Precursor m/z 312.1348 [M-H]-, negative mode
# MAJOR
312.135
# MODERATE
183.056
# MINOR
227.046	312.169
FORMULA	C17H19N3O3
FRAGMENTS	183.056 C11H7N2O-
GROUPS	amide; benzene ring; pyridine; pyrrolidine
SMILES	N(CC(=O)N1CCC(C)C1)C(=O)c1c[nH]c2ccccc2c1=O
INSTRUMENT	Orbitrap ID-X
COLLISION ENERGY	NCE 20%
